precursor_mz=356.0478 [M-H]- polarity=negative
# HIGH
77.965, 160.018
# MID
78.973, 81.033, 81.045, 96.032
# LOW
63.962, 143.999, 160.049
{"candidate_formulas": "C14H16ClN3O4S (+0.2 ppm), C13H13F5NO3P (-0.7 ppm), C8H19F3N3O3PS2 (-1.9 ppm); 67 CHNOPSFCl formulas within 5 ppm", "formula": "C14H16ClN3O4S", "fragments": "160.018 C4H6N3O2S-, 81.045 C4H5N2-, 77.965 NO2S-", "smiles": "Cn1cnc(S(=O)(=O)NCC(Cc2ccccc2Cl)C(=O)O)c1", "instrument": "Orbitrap ID-X", "collision_energy": "60% (normalized)"}
